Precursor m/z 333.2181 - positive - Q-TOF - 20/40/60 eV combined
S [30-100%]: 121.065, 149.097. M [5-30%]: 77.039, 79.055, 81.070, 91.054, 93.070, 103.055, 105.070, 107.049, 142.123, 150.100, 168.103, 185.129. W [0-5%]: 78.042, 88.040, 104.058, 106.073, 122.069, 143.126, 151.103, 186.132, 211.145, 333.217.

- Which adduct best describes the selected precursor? [M+H]+
- Which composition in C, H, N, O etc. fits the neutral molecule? C19H28N2O3
- Tentative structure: c1cccc(OCC)c1C(C)NC(=O)N1CCOCC2(CCC2)C1
